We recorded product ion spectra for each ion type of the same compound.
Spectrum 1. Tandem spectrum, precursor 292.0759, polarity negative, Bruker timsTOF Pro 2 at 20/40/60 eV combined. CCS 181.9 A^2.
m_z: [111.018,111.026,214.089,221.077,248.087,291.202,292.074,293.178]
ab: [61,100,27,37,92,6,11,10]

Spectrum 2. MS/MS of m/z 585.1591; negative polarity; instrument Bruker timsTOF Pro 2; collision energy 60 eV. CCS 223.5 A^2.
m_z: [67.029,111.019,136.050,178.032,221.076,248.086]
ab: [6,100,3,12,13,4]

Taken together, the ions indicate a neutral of 293.0832 from 292.0759 as [M-H]-, 293.0832 from 585.1591 as [2M-H]-.
Top-ranked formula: C13H15N3O3S. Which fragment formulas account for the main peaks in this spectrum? from the [2M-H]- precursor, 248.086 C12H14N3OS-; 136.050 C6H6N3O-; 111.019 C4H3N2O2-; 67.029 C3H3N2-. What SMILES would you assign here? CCc1ccc(C(=O)NCCn2cnc(C(=O)O)c2)s1. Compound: 1-{2-[(5-ethylthiophen-2-yl)formamido]ethyl}-1H-imidazole-4-carboxylic acid.
